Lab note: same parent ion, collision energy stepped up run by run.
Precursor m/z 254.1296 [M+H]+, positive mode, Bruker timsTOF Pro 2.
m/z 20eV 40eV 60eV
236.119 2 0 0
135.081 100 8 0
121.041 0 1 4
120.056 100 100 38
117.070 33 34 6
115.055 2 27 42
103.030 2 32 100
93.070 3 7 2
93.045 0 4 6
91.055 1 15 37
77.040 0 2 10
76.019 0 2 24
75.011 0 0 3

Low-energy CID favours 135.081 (C9H11O+), whereas high-energy CID favours 103.030 (C6H3N2+).
Question: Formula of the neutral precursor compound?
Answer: C15H15N3O
Question: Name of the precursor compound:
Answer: 6-[(1-hydroxy-2-phenylpropan-2-yl)amino]pyridine-3-carbonitrile
Question: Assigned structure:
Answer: OCC(C)(Nc1ccc(C#N)cn1)c1ccccc1
